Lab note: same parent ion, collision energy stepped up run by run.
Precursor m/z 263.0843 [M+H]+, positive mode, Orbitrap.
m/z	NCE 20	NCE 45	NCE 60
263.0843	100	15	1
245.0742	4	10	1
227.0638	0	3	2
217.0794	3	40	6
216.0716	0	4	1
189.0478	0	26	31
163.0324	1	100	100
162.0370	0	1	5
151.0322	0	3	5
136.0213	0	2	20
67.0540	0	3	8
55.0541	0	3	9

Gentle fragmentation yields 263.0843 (C13H15N2O2S+) as the main ion, while stronger fragmentation makes 163.0324 (C8H7N2S+) the main ion.
{"fragments": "245.0742 C13H13N2OS+; 217.0794 C12H13N2S+; 189.0478 C10H9N2S+; 163.0324 C8H7N2S+; 136.0213 C7H6NS+", "formula": "C13H14N2O2S", "smiles": "c12ccccc1sc(N1CCC(C(=O)O)CC1)n2"}
